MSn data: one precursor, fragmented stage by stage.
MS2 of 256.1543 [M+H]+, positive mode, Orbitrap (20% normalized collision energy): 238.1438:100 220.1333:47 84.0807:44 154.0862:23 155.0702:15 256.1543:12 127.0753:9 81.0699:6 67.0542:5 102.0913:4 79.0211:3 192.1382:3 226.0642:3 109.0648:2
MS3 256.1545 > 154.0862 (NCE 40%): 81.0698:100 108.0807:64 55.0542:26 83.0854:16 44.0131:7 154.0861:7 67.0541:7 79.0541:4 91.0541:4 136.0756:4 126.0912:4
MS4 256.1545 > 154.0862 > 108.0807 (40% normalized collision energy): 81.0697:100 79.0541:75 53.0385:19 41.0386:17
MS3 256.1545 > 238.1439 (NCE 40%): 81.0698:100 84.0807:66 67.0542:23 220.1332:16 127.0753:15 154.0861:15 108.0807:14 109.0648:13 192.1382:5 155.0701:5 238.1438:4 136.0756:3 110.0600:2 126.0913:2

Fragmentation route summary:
C13H22NO4+ -(C5H10O2)-> C8H12NO2+ -(CH2O2)-> C7H10N+
C13H22NO4+ -(H2O)-> C13H20NO3+
Question: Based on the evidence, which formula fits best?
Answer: C13H21NO4
Question: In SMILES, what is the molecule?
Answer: O=C(O)C1CCCC(C(=O)NCC2(CO)CC2)C1
